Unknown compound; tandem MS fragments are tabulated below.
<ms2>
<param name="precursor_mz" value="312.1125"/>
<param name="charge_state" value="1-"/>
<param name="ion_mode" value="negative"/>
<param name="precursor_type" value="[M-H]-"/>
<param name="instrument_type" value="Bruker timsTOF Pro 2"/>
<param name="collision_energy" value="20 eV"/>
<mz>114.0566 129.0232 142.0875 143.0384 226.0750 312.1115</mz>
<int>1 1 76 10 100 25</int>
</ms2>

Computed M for [M-H]-: 312.1125 + 1.0073 = 313.1198
formula_candidates=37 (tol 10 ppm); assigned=C14H20ClN3O3; error=+1.5 ppm; rdbe=6
Explained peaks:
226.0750 C10H13ClN3O-, loss of C4H6O2
143.0384 C6H8ClN2-, loss of C8H11NO3
142.0875 C7H12NO2-, loss of C7H7ClN2O
Annotation: Cc1nn(CC(=O)N(CC(C)C(=O)O)C2CC2)c(C)c1Cl, C14H20ClN3O3
